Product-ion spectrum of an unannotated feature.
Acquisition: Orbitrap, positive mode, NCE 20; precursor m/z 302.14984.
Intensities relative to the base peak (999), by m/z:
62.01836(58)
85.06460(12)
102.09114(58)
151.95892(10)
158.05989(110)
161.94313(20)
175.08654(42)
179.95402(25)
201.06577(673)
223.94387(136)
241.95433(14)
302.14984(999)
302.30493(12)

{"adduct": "[M+H]+", "formula": "C16H19N3O3", "groups": "urea, pyridine, furan", "smiles": "O=C(NCc1cccnc1-c1ccco1)NC1CCOCC1"}
